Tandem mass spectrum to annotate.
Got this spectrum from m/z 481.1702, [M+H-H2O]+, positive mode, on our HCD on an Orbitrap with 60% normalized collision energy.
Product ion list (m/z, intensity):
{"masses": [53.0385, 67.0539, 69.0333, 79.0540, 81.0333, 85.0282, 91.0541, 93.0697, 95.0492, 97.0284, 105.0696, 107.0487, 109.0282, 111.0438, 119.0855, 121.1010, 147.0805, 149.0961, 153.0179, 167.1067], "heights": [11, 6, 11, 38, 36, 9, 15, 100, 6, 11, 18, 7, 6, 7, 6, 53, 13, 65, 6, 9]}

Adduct [M+H-H2O]+ -> M = 481.1702 + 17.0033 = 498.1735 Da
Searched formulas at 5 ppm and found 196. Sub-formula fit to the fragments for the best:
C21H32F2O9S 0.0 ppm, 100%
C17H23FN10O7 -0.1 ppm, 100%
C23H30O12 -0.5 ppm, 100%
Rather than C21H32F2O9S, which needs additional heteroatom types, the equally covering C23H30O12 is selected (-0.5 ppm, RDBE 9).
Product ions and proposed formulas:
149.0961 C10H13O+, loss of C13H16O10
147.0805 C10H11O+, loss of C13H18O10
121.1010 C9H13+, loss of C14H16O11
105.0696 C8H9+, loss of C15H20O11
93.0697 C7H9+, loss of C16H20O11
91.0541 C7H7+, loss of C16H22O11
81.0333 C5H5O+, loss of C18H24O10
79.0540 C6H7+, loss of C17H22O11
69.0333 C4H5O+, loss of C19H24O10
Which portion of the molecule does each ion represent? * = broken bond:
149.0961 *C(=O)C1=CCC(C(*)(C)C)CC1
147.0805 *C(=O)C1=CCC(C(*)(C)C)CC1
121.1010 *C1=CCC(C(*)(C)C)CC1
79.0540 *C1=CCC(*)CC1
Matched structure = cypellocarpin A, C23H30O12, CC(C)(O)C1CC=C(C(=O)OCC2OC(Oc3cc(C(=O)O)cc(O)c3O)C(O)C(O)C2O)CC1
Natural-product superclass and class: Shikimates and Phenylpropanoids; Phenolic acids (C6-C1); Gallotannins
Taxonomic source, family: Myrtaceae
